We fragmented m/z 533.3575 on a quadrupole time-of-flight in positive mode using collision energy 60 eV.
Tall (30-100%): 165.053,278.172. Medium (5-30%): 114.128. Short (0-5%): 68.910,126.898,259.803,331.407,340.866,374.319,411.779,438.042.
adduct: [2M+Na]+
formula: C14H25NO3
fragments: 278.172 C14H25NNaO3+, 165.053 C7H10NaO3+, 114.128 C7H16N+
groups: carboxylic acid; amide; piperidine
smiles: C1CC(C)N(C(=O)CC(C)(C)CC(=O)O)CC1C
